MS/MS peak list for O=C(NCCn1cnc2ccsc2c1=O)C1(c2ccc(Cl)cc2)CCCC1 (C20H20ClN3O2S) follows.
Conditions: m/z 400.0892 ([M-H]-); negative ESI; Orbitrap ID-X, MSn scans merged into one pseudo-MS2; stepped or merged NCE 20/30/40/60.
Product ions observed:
**Low, below 5%** 41.9984 [CNO-], 400.0889 [C20H19ClN3O2S-]
**Mid, 5-30%** 107.9914
**High, above 30% of base peak** 81.9756, 150.9968 [C6H3N2OS-]
